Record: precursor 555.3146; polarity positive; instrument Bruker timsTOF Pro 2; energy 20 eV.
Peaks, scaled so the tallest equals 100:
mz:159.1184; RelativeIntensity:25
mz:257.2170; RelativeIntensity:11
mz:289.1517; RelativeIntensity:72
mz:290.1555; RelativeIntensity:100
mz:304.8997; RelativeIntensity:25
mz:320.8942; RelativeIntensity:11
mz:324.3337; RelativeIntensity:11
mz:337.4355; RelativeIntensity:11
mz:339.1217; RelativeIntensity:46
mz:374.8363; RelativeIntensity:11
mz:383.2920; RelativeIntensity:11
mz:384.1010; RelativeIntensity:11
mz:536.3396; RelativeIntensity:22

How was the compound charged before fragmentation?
[2M+Na]+
Elemental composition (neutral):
C14H22N2O3
functional_groups:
amide
Give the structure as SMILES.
Cc1noc(C)c1CCNC(=O)C1CCCOC1C
